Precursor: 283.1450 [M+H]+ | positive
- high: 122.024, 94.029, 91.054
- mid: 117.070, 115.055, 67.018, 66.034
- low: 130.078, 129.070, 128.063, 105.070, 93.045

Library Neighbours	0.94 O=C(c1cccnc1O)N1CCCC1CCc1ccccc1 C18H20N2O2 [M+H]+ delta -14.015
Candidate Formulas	C10H18N8S (+0.7 ppm), C17H18N2O2 (+3.2 ppm), C7H16F2N8O2 (+4.6 ppm); 22 CHNOPSFCl formulas within 10 ppm
Formula	C17H18N2O2
Fragments	122.024 C6H4NO2+, 94.029 C5H4NO+, 91.054 C7H7+
Diagnostic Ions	91.054 = benzyl/tropylium
Groups	amide, benzene ring, pyridine, pyrrolidine
Smiles	O=C(c1cccnc1O)N1CCCC1Cc1ccccc1
Instrument	Bruker timsTOF Pro 2
Collision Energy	60 eV
Ccs	161.9
